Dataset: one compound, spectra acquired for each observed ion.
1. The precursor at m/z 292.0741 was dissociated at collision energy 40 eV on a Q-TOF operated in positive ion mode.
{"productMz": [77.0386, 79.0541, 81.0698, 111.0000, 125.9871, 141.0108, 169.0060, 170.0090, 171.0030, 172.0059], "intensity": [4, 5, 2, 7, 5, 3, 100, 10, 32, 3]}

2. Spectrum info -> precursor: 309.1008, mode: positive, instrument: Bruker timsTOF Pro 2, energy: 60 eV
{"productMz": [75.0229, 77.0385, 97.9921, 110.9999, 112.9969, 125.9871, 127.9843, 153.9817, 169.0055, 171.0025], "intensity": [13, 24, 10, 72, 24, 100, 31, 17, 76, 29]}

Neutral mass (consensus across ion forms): 308.0934 from 292.0741 as [M+H-NH3]+, 308.0935 from 309.1008 as [M+H]+
Formula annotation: C15H17ClN2O3
Which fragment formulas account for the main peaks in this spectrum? from the [M+H-NH3]+ precursor, 169.0060 C8H6ClO2+; 125.9871 C6H3ClO+; 111.0000 C6H4Cl+; 79.0541 C6H7+; 77.0386 C6H5+
Structure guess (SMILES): COc1cc(Cl)ccc1C(=O)N1C2CCC1(C(N)=O)CC2
